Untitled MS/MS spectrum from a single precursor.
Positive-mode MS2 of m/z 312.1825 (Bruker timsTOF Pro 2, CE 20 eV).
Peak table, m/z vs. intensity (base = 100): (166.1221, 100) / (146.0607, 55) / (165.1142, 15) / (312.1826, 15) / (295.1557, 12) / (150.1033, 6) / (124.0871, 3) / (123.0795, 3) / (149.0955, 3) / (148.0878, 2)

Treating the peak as [M+H]+ leaves a neutral of 312.1825 - 1.0073 = 311.1752 Da.
There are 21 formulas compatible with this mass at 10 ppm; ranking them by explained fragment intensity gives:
C14H22FN5O2 -1.7 ppm, 100%
C17H21N5O +2.0 ppm, 100%
C15H26N3O2P -3.3 ppm, 100%
Tied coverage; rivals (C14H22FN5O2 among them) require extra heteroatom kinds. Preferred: C17H21N5O, +2.0 ppm, RDBE 10.
Identify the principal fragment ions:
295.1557 C17H19N4O+, loss of ammonia (H3N)
165.1142 C8H13N4+, loss of C9H9NO
150.1033 C8H12N3+, loss of C9H10N2O
146.0607 C9H8NO+, loss of C8H14N4
124.0871 C6H10N3+, loss of C11H12N2O
123.0795 C8H11O+, loss of C9H11N5
Suggested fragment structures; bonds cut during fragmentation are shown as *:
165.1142 *NC1CCN(c2cnn(C)c2)C1
150.1033 *C1CCN(c2cnn(C)c2)C1
146.0607 *Cc1ccc(OC)c(C#N)c1
123.0795 *Cc1ccc(OC)c(*)c1
Formula C17H21N5O - structure C1CC(NCc2ccc(OC)c(C#N)c2)CN1c1cnn(C)c1.
